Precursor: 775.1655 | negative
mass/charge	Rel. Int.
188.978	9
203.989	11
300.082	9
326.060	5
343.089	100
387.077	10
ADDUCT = [2M-H]-
FORMULA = C16H21ClN2O5S
FRAGMENTS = 343.089 C15H20ClN2O3S-; 203.989 C7H7ClNO2S-; 188.978 C7H6ClO2S-
GROUPS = carboxylic acid, amide, sulfonamide, benzene ring, aryl chloride
SMILES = Cc1c(C(=O)O)cc(Cl)cc1S(=O)(=O)N1CCCC(CC(N)=O)CC1
INSTRUMENT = Bruker timsTOF Pro 2
COLLISION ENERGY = 60 eV
CCS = 258.2
